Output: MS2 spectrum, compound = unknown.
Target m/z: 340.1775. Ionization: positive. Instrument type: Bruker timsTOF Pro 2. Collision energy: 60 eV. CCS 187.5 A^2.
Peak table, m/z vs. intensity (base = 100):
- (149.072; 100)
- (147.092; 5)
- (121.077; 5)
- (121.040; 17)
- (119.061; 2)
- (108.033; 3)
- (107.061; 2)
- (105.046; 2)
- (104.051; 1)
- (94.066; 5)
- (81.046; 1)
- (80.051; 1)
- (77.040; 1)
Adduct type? [M+H]+. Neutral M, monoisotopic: 339.1695. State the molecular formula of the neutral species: C18H21N5O2. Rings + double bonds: 11. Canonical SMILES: O=C(NC1CCCN(c2cccnc2)C1=O)c1cnn2c1CCCC2.
